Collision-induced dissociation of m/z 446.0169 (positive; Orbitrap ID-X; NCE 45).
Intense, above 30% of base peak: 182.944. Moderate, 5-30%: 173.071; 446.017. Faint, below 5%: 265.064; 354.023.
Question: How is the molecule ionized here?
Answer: [M+H]+
Question: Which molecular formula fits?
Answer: C19H16BrN3O3S
Question: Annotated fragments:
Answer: 354.023 C17H13BrN3O+; 182.944 C7H4BrO+
Question: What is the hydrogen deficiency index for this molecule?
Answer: 13
Question: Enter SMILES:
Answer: CCS(=O)(=O)c1ccc(-c2ccc(NC(=O)c3ccccc3Br)cc2)nn1
